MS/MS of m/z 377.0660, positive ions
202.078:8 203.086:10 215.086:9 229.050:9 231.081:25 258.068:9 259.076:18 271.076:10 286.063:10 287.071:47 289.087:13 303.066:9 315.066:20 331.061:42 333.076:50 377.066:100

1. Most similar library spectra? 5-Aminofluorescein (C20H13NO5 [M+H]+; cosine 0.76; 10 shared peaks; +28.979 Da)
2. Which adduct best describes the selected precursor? [M+H]+
3. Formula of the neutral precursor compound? C21H12O7
4. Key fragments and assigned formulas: 333.076 C20H13O5+, 331.061 C20H11O5+, 287.071 C19H11O3+
5. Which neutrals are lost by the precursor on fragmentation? CO2 (carbon dioxide) to 333.076; CH2O2 (formic acid (or H2O + CO)) to 331.061
6. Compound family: Benzopyrans / 1-benzopyrans
7. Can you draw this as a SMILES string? O=C(O)c1ccc2c(c1)C(=O)OC21c2ccc(O)cc2Oc2cc(O)ccc21
8. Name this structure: 5-Carboxyfluorescein
9. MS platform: Orbitrap ID-X
10. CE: 60% (normalized)
